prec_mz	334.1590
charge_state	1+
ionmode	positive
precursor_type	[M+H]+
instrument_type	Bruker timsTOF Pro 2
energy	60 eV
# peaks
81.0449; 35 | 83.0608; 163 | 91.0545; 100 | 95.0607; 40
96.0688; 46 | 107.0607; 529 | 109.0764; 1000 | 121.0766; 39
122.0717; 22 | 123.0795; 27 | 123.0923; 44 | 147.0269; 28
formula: C17H23N3O2S
smiles: CC(C)c1ccccc1S(=O)(=O)N1CCC(c2nccn2C)C1
name: 1-methyl-2-{1-[2-(propan-2-yl)benzenesulfonyl]pyrrolidin-3-yl}-1H-imidazole
